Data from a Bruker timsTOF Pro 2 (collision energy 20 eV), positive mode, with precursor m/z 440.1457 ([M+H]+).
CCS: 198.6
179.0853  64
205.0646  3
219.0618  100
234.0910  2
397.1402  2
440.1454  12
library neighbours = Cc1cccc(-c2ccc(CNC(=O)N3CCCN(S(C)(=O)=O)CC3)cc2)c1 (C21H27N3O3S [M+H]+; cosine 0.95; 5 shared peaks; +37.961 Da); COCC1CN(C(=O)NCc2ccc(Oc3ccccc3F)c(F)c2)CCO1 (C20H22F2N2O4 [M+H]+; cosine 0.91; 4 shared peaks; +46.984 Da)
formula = C20H23F2N3O4S
rdbe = 10
groups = sulfonamide, urea, benzene ring, aryl fluoride
smiles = CS(=O)(=O)N1CCCN(C(=O)NCc2ccc(Oc3ccccc3F)c(F)c2)CC1
